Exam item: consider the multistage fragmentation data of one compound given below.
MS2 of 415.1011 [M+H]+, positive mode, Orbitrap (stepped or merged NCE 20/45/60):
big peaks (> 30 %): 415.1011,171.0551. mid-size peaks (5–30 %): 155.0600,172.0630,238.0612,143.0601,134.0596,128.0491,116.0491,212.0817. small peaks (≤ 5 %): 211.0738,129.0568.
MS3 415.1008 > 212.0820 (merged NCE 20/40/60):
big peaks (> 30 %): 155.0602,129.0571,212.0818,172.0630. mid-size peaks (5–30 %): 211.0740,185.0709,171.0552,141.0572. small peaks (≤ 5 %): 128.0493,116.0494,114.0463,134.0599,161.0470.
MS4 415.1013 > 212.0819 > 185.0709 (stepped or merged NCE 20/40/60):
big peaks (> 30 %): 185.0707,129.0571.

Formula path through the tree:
C20H14F3N4O3+ -(C8H4F3NO2)-> C12H10N3O+ -(CHN)-> C11H9N2O+
FORMULA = C20H13F3N4O3
SMILES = O=C(Cc1nnc(-c2ccc3ncccc3c2)o1)Nc1ccc(OC(F)(F)F)cc1
